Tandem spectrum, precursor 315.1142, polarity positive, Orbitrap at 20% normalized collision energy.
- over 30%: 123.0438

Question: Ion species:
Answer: [M+H]+
Question: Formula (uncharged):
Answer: C17H15FN2O3
Question: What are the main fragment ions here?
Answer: 123.0438 C7H7O2+
Question: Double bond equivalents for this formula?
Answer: 11
Question: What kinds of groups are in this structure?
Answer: amide; benzene ring; furan; aryl fluoride
Question: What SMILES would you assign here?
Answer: Cc1cc(C(=O)NCc2cc(-c3ccc(F)cc3)on2)c(C)o1
